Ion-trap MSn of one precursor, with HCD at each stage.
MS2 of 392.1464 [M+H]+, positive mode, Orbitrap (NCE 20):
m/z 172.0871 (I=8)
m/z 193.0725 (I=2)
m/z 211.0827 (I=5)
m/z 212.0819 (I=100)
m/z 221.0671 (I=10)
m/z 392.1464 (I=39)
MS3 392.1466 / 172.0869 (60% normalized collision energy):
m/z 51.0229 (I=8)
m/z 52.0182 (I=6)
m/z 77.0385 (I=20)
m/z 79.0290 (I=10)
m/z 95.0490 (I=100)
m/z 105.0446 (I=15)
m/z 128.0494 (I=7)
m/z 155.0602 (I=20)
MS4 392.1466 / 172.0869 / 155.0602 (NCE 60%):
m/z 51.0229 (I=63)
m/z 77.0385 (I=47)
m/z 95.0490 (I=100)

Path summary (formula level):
C19H18N7O3+, minus C9H8N4O3 gives C10H10N3+, minus H3N gives C10H7N2+
Which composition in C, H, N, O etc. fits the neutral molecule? C19H17N7O3
2D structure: Cn1c(=O)c2c(ncn2CC(=O)Nc2ccc(-c3ccccc3)nn2)n(C)c1=O
